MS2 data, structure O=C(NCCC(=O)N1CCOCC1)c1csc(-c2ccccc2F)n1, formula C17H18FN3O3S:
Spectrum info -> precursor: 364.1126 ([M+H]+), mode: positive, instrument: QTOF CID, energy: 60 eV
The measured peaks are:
No., mz, norm. int. [%]
1, 206.008, 100
2, 178.013, 36
3, 134.040, 13
4, 208.004, 6
5, 88.076, 5
6, 151.002, 3
7, 205.023, 3
8, 114.055, 2
9, 84.974, 2
Ion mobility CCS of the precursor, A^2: 188.7
